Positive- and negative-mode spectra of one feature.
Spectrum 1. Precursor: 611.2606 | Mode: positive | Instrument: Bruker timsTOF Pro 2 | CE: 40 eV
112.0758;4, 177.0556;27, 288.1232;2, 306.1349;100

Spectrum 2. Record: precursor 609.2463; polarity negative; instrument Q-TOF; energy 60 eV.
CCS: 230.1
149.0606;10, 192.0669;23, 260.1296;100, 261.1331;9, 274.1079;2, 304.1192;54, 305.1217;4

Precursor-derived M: 305.1267 from 611.2606 as [2M+H]+, 305.1268 from 609.2463 as [2M-H]-.
1. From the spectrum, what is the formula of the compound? C16H19NO5
2. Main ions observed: from the [2M-H]- precursor, 304.1192 C16H18NO5-; 260.1296 C15H18NO3-; 192.0669 C10H10NO3-; 149.0606 C9H9O2-
3. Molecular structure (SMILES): CC1(C(=O)O)CCN(C(=O)c2ccc3c(c2)OCCCO3)C1
4. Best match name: 1-(3,4-dihydro-2H-1,5-benzodioxepine-7-carbonyl)-3-methylpyrrolidine-3-carboxylic acid
